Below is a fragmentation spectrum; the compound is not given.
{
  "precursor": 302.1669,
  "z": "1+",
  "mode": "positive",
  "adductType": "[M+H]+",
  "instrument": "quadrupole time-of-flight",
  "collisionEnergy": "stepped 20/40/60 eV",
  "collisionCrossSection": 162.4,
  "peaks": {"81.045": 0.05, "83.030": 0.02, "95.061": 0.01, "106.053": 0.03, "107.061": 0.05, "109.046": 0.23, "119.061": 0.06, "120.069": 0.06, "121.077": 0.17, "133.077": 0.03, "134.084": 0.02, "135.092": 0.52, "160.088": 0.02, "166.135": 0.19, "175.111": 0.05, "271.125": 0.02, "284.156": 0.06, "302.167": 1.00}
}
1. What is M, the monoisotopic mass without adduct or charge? 301.1590
2. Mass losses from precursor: H2O (water) to 284.156
3. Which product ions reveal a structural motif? 109.046 = fluorobenzyl
4. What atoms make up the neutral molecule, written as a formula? C17H20FN3O
5. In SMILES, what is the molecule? CN(CC1CCn2ccnc2C1)C(=O)Cc1cccc(F)c1
6. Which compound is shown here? 2-(3-fluorophenyl)-N-({5H,6H,7H,8H-imidazo[1,2-a]pyridin-7-yl}methyl)-N-methylacetamide
